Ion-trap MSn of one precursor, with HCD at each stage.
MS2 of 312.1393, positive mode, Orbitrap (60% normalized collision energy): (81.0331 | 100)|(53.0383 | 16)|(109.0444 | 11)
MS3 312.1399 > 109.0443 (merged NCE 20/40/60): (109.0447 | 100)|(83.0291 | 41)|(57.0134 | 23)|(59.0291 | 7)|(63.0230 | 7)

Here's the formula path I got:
C19H19FNO2+ -(C12H13NO2)-> C7H6F+
ADDUCT	[M+H]+
FORMULA	C19H18FNO2
SMILES	Fc1ccccc1COc1cccc(CNCc2ccco2)c1
NAME	1-{3-[(2-fluorobenzyl)oxy]phenyl}-N-(furan-2-ylmethyl)methanamine
